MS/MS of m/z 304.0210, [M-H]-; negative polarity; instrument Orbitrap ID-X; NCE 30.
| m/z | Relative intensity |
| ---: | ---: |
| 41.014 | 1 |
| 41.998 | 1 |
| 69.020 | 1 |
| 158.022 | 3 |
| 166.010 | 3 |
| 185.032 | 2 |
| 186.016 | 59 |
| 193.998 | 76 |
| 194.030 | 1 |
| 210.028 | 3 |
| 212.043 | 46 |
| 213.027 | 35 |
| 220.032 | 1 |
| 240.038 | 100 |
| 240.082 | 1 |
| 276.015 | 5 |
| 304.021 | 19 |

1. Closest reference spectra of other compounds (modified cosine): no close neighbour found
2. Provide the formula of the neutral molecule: C10H7ClF3N5O
3. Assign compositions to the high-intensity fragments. 193.998 C7H4ClF3N-; 186.016 C8H3F3NO-
4. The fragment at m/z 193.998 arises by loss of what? C3H2N4O
5. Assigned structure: O=C(Cn1cnnn1)Nc1cc(C(F)(F)F)ccc1Cl
6. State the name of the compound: N-[2-chloro-5-(trifluoromethyl)phenyl]-2-(1H-tetraazol-1-yl)acetamide
